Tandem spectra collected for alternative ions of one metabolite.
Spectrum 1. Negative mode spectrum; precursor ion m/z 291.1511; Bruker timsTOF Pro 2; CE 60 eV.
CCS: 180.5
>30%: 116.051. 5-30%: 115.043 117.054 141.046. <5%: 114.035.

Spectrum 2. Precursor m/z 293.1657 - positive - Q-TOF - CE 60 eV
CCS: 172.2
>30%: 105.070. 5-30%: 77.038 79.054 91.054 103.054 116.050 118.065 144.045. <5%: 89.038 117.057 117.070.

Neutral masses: 292.1584 from 291.1511 as [M-H]-, 292.1584 from 293.1657 as [M+H]+.
Formula	C19H20N2O
Fragments	from the [M-H]- precursor, 141.046 C9H5N2-; 116.051 C8H6N-; 115.043 C8H5N-
Smiles	c12ccccc1[nH]cc2C(=O)NC(CC)c1ccc(C)cc1
Name	N-[1-(4-methylphenyl)propyl]-1H-indole-3-carboxamide
